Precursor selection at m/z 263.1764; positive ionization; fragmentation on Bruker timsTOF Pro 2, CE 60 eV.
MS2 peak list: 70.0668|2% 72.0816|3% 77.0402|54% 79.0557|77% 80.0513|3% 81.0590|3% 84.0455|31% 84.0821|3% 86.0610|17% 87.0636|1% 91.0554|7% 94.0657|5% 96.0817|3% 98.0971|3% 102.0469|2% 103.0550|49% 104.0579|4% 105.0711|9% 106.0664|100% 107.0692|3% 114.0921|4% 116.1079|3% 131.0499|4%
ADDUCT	[M+H]+
FORMULA	C15H22N2O2
SMILES	CC1CN(C(=O)CC(N)c2ccccc2)CCCO1
